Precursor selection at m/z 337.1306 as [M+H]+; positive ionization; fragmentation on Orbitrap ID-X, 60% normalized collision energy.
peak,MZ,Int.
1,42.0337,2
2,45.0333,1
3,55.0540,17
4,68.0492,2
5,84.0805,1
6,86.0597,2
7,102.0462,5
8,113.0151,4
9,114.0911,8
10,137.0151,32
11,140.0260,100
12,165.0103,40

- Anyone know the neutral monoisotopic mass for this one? 336.1241
- What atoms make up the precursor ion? C17H22ClN2O3+
- List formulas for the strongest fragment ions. 165.0103 C9H6ClO+; 140.0260 C7H7ClN+; 137.0151 C8H6Cl+; 114.0911 C6H12NO+; 113.0151 C6H6Cl+; 102.0462 C8H6+; 55.0540 C4H7+
- Annotation, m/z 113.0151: C6H6Cl+
- Neutral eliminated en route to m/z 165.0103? C8H16N2O2
- Molecular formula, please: C17H21ClN2O3
- Degrees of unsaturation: 8
- Groups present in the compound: amide; benzene ring; morpholine; aryl chloride
- Give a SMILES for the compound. CC(=O)NC(CC(=O)N1CCOCC12CC2)c1ccc(Cl)cc1
